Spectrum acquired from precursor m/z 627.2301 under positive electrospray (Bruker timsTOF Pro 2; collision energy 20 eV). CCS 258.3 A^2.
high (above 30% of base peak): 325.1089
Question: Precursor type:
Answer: [2M+Na]+
Question: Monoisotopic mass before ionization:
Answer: 302.1201
Question: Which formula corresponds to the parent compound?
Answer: C15H18N4OS
Question: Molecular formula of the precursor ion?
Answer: C30H36N8NaO2S2+
Question: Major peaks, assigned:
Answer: 325.1089 C15H18N4NaOS+
Question: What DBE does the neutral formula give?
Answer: 9
